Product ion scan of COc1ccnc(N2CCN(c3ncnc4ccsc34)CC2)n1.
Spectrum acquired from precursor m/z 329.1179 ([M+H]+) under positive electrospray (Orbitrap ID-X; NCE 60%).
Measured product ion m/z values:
44.0493 6 C2H6N+
83.0601 4 C4H7N2+
95.0601 6
96.0441 7
109.0393 8 C5H5N2O+
109.0757 5
116.0492 11
127.0499 4
135.0009 4 C6H3N2S+
137.0706 4 C7H9N2O+
138.0659 7 C6H8N3O+
150.1023 6 C8H12N3+
151.0322 22
152.0816 21 C7H10N3O+
163.0740 4 C8H9N3O+
165.1134 6 C8H13N4+
178.0433 55 C8H8N3S+
178.0975 100 C9H12N3O+
204.0590 9 C10H10N3S+
